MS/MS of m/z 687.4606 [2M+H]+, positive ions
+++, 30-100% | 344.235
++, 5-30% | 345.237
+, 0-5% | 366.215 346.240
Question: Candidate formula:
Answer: C20H29N3O2
Question: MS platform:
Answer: Bruker timsTOF Pro 2
Question: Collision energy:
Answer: 20 eV
Question: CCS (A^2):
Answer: 261.6
